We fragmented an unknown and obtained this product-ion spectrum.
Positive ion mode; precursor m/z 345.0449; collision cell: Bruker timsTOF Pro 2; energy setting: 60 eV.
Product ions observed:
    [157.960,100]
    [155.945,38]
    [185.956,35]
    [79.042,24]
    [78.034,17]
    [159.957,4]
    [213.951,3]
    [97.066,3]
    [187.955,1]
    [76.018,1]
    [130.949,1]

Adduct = [M+H]+
Formula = C13H17BrN2O4
Smiles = CC1OCCC1(O)CNC(=O)Cn1cc(Br)ccc1=O
